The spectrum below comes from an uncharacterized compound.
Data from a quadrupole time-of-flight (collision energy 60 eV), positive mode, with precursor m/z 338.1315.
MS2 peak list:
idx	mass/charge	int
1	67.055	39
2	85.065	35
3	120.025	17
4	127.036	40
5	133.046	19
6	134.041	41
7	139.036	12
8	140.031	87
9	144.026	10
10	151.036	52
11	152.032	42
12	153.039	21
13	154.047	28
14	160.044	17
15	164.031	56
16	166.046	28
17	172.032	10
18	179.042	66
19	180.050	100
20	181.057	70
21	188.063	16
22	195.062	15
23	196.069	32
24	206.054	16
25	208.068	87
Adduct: [M+H]+
From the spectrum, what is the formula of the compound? C16H17F2N3O3
Please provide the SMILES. O=C(COCC1CCCO1)Nc1cc(-c2c(F)cccc2F)[nH]n1
